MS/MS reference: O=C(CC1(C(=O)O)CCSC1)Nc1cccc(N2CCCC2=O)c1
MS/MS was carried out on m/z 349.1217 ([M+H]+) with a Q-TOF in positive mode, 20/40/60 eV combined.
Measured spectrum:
85.012 133 C4H5S+
99.027 105 C5H7S+
145.033 63 C6H9O2S+
159.093 41 C10H11N2+
160.076 45 C10H10NO+
173.028 74 C7H9O3S+
177.103 999 C10H13N2O+
203.083 94 C11H11N2O2+
227.118 34 C14H15N2O+
261.106 32 C14H17N2OS+
303.116 106 C16H19N2O2S+
331.111 120 C17H19N2O3S+
Collision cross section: 178.9
